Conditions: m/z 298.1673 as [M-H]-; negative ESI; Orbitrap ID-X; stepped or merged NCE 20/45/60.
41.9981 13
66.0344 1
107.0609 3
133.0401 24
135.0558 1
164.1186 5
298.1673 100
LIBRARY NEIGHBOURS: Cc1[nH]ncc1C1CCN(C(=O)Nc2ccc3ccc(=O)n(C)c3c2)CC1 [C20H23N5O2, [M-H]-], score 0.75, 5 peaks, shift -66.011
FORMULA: C16H21N5O
FRAGMENTS: 164.1186 C9H14N3-; 133.0401 C7H5N2O-; 41.9981 CNO-
SMILES: C1C(Cc2cnn(C)c2)CCN1C(=O)Nc1ccnc(C)c1
